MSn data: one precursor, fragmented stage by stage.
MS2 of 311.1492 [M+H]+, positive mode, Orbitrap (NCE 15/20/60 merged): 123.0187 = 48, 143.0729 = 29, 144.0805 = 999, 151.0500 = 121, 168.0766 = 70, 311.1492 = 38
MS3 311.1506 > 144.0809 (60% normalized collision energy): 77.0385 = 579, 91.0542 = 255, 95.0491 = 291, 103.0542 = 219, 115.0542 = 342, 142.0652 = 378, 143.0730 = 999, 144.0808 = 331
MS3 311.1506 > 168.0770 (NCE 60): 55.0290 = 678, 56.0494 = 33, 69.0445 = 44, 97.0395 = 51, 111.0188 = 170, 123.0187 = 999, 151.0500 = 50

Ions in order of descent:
C17H19N4O2+ -(C7H9N3O2)-> C10H10N+
C17H19N4O2+ -(C10H9N)-> C7H10N3O2+
So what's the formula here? C17H18N4O2. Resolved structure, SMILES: Cc1cc2cc(CNC(=O)c3cnn4c3OCCC4)ccc2[nH]1.
